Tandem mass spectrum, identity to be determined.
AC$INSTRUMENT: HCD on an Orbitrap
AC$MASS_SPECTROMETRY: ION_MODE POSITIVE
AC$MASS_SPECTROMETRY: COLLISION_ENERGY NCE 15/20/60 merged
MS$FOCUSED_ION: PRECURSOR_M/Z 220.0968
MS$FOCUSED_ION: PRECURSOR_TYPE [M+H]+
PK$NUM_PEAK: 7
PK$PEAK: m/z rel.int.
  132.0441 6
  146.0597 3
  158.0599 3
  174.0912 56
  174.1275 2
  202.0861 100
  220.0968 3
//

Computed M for [M+H]+: 220.0968 - 1.0073 = 219.0895
5 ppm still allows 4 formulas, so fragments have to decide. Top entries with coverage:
C12H13NO3 -0.1 ppm, 99%
C10H15F2NS +0.9 ppm, 0%
C7H14ClN5O +3.8 ppm, 0%
C6H14N5O2P +4.6 ppm, 2%
Most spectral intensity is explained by C12H13NO3; it sits at -0.1 ppm with RDBE 7.
Explained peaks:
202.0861 C12H12NO2+, loss of water (H2O)
174.0912 C11H12NO+, loss of formic acid (or H2O + CO) (CH2O2)
158.0599 C10H8NO+, loss of C2H6O2
146.0597 C9H8NO+, loss of C3H6O2 (methyl acetate or propionic acid)
132.0441 C8H6NO+, loss of C4H8O2
Fragmentation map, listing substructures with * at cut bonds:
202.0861 *C(=O)CCC1Cc2ccccc2NC1=O
174.0912 *CCC1Cc2ccccc2NC1=O
158.0599 *CC1Cc2ccccc2NC1=O
146.0597 *C1Cc2ccccc2NC1=O
Result: 3-(2-oxo-1,2,3,4-tetrahydroquinolin-3-yl)propanoic acid | C12H13NO3 | O=C(O)CCC1Cc2ccccc2NC1=O
